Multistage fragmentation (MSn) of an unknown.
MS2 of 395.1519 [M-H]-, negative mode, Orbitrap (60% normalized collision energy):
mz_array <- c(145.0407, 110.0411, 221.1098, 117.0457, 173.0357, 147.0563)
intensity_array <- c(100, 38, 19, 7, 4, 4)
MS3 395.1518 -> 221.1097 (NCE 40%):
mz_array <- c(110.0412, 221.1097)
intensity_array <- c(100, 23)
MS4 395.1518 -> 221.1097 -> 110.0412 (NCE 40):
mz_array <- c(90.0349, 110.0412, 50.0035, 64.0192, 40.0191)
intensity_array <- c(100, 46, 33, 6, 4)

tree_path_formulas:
C21H20FN4O3- -(C9H6N2O2)-> C12H14FN2O- -(C6H9NO)-> C6H5FN-
formula: C21H21FN4O3
smiles: O=C(Nc1cccc(F)c1)C1CCN(C(=O)Cn2c(=O)[nH]c3ccccc32)CC1
